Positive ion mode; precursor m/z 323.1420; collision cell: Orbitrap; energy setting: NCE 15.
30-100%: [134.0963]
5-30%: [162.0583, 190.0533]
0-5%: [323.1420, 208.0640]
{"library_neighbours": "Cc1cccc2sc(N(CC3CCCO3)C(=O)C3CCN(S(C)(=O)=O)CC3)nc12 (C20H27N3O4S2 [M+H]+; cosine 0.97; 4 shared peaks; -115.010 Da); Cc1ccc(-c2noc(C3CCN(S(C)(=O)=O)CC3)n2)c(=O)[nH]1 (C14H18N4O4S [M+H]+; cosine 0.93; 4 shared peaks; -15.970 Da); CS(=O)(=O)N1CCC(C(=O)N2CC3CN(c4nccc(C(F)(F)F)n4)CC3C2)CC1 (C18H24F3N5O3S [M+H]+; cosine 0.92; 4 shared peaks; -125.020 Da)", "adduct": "[M+H]+", "formula": "C16H22N2O3S", "precursor_ion": "C16H23N2O3S+", "fragments": "190.0533 C7H12NO3S+; 162.0583 C6H12NO2S+; 134.0963 C9H12N+", "groups": "amide, sulfonamide, benzene ring, piperidine", "smiles": "CS(=O)(=O)N1CCC(C(=O)NC2(c3ccccc3)CC2)CC1"}
